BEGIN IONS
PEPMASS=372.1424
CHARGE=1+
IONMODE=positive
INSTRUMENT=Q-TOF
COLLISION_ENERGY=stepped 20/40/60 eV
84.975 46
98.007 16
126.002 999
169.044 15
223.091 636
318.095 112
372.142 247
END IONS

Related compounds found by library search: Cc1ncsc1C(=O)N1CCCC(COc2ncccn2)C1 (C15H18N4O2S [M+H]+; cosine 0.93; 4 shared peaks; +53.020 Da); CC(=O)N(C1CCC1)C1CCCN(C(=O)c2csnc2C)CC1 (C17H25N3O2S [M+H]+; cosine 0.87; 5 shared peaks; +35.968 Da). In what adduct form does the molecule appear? [M+H]+. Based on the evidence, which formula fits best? C16H25N3O3S2. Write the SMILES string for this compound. Cc1nscc1C(=O)N1CCCC(N(C2CCC2)S(C)(=O)=O)CC1. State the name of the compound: N-cyclobutyl-N-[1-(3-methyl-1,2-thiazole-4-carbonyl)azepan-4-yl]methanesulfonamide.
